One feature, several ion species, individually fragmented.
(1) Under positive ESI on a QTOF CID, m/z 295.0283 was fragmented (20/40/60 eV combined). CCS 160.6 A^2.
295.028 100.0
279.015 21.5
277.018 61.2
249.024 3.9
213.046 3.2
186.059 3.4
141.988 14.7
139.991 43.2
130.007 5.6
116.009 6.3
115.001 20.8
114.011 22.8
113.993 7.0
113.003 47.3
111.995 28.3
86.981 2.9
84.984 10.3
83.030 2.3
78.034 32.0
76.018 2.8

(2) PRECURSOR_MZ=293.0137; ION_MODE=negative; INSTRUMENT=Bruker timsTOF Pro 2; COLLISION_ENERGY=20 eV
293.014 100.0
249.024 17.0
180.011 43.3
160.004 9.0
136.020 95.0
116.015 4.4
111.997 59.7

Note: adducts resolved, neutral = 294.0210 from 295.0283 as [M+H]+; 294.0210 from 293.0137 as [M-H]-.
1. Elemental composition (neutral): C13H8ClFN2O3
2. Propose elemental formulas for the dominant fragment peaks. from the [M-H]- precursor, 249.024 C12H7ClFN2O-; 180.011 C8H3FNO3-; 160.004 C8H2NO3-; 136.020 C7H3FNO-; 116.015 C7H2NO-
3. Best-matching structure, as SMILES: c1cc(F)c(C(=O)O)cc1NC(=O)c1ccncc1Cl
4. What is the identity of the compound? 5-(3-chloropyridine-4-amido)-2-fluorobenzoic acid
